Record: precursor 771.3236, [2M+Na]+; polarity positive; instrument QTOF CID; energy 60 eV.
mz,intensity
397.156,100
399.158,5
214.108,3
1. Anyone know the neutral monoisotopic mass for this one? 374.1664
2. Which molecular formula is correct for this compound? C20H26N2O3S
3. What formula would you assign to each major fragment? 397.156 C20H26N2NaO3S+
